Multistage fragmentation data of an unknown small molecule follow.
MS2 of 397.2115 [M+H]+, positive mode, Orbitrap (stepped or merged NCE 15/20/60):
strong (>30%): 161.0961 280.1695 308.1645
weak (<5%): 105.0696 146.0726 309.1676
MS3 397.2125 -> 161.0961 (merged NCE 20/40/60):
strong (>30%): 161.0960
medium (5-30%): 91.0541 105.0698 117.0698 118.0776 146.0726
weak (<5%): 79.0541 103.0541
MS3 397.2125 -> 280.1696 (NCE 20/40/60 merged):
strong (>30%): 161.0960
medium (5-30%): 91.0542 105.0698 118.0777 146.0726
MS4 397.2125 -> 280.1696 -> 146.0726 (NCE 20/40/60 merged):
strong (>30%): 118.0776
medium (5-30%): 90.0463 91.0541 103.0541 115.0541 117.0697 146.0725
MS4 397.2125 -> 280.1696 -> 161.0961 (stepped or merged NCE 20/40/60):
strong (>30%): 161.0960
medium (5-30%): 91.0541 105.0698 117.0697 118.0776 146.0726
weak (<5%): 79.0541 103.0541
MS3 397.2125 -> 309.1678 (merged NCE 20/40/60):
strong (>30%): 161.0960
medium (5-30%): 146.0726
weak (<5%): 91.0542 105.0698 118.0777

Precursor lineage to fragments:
C23H29N2O4+ -(C12H16N2O3)-> C11H13O+
C23H29N2O4+ -(C4H7NO3)-> C19H22NO+ -(C9H12N)-> C10H10O+
C23H29N2O4+ -(C4H7NO3)-> C19H22NO+ -(C8H9N)-> C11H13O+
Q: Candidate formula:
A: C23H28N2O4
Q: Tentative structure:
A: COC(=O)CNC(=O)C(Cc1ccccc1)NC(=O)c1ccc(C(C)(C)C)cc1
